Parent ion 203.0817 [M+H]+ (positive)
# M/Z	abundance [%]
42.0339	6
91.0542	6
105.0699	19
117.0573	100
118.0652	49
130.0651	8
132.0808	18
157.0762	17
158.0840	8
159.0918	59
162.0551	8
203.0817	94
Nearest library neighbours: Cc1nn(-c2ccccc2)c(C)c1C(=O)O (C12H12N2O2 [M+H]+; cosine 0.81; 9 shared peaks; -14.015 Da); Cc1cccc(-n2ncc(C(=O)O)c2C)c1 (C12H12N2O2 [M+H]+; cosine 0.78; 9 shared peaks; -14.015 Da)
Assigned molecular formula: C11H10N2O2
Formula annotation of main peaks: 159.0918 C10H11N2+; 158.0840 C10H10N2+; 157.0762 C10H9N2+; 91.0542 C7H7+
Elucidated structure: c1(-n2ccnc2)ccc(C(=O)O)c(C)c1
Instrument: Orbitrap ID-X
Energy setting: NCE 45
